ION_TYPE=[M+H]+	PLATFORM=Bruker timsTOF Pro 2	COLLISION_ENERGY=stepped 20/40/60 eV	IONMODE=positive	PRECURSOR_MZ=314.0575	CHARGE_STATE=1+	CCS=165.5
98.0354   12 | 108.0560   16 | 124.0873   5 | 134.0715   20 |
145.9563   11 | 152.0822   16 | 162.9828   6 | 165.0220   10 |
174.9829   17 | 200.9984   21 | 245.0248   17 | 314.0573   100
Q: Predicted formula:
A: C12H13Cl2N5O
Q: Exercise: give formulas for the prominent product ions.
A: 200.9984 C8H7Cl2N2+; 174.9829 C6H5Cl2N2+; 134.0715 C7H8N3+
Q: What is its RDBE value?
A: 8
Q: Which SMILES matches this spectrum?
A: Clc1cnc(NCC2CCC(c3ncn[nH]3)O2)c(Cl)c1
Q: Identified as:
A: 3,5-dichloro-N-{[(2R,5S)-5-(1H-1,2,4-triazol-5-yl)oxolan-2-yl]methyl}pyridin-2-amine
